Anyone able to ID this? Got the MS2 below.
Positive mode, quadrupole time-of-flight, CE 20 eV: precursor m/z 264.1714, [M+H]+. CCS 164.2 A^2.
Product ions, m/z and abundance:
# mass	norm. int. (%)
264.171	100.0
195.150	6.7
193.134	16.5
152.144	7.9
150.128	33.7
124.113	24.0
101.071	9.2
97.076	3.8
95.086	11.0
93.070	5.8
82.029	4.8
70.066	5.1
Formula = C14H21N3O2
Name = 5-[({1-[(cyclohex-3-en-1-yl)methyl]azetidin-3-yl}oxy)methyl]-3-methyl-1,2,4-oxadiazole
Smiles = Cc1noc(COC2CN(CC3CC=CCC3)C2)n1
